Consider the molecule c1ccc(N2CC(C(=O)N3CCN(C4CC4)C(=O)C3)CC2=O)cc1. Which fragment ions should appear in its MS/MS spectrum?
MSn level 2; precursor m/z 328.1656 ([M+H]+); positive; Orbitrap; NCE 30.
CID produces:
106.0647 (100), 113.1069 (6), 160.0755 (2), 167.1178 (3), 195.1126 (5), 223.1078 (36)
